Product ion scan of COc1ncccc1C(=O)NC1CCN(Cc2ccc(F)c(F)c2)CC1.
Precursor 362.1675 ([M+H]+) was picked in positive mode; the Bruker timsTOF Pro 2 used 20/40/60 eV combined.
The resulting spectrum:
| Product m/z | relative abundance | assignment |
| ---: | ---: | ---: |
| 78.0346 | 9.3 |  |
| 80.0503 | 3.7 |  |
| 101.0198 | 2.3 |  |
| 106.0292 | 2.4 | C6H4NO+ |
| 108.0449 | 2.5 | C6H6NO+ |
| 127.0360 | 82.7 | C7H5F2+ |
| 136.0397 | 57.1 | C7H6NO2+ |
| 210.1094 | 30.0 | C12H14F2N+ |
| 362.1683 | 100.0 | C19H22F2N3O2+ |
